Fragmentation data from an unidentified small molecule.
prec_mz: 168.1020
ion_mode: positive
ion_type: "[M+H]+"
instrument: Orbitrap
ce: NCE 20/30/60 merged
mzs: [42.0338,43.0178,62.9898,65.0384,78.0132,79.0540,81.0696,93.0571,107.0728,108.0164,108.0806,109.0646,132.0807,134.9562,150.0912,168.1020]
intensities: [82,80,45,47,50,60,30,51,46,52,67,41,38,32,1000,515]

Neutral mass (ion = [M+H]+): 168.1020 - 1.0073 = 167.0947 Da.
A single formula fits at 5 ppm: C9H13NO2 (+0.6 ppm; RDBE 4).
Fragments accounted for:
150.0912 C9H12NO+, loss of water (H2O)
109.0646 C7H9O+, loss of C2H5NO
108.0806 C7H10N+, loss of C2H4O2
107.0728 C7H9N+, loss of C2H5O2
93.0571 C6H7N+, loss of C3H7O2
79.0540 C6H7+, loss of C3H7NO2
65.0384 C5H5+, loss of C4H9NO2
43.0178 C2H3O+, loss of C7H11NO
42.0338 C2H4N+, loss of C7H10O2
The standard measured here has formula C9H13NO2 and structure N1C(C)=C(C(C)=O)C(=O)CC1C.
What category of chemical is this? Pyridines and derivatives / Hydropyridines
